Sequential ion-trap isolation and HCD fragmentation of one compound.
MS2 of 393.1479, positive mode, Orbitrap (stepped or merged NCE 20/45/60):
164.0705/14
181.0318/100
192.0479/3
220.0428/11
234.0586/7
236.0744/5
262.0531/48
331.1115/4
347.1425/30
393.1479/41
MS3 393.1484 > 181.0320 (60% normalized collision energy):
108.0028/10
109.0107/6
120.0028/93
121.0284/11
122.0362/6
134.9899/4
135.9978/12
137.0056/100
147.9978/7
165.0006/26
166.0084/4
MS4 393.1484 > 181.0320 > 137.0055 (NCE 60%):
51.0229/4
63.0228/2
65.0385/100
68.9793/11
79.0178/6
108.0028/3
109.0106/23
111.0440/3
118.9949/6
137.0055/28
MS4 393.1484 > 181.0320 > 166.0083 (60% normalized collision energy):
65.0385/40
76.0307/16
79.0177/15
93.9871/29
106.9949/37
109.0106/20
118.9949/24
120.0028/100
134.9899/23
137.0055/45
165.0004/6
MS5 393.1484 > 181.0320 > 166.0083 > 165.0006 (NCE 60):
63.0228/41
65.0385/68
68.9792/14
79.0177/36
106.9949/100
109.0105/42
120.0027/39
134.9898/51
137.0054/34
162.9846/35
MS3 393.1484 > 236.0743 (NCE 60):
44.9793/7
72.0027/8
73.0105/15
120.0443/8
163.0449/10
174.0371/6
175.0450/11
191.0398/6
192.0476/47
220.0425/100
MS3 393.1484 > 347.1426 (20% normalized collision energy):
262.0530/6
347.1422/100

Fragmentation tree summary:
C19H25N2O5S+ -(C7H11NO3)-> C12H14NO2S+
C19H25N2O5S+ -(CH2O2)-> C18H23N2O3S+
- Identify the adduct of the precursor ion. [M+H]+
- Which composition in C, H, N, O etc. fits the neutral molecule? C19H24N2O5S
- Which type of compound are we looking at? Organic acids and derivatives > Carboxylic acids and derivatives > Amino acids, peptides, and analogues
- Give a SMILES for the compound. COc1ccc(-c2nc(C)c(C(=O)NC(CC(C)C)C(=O)O)s2)cc1OC
- Annotated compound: EiM08-12818
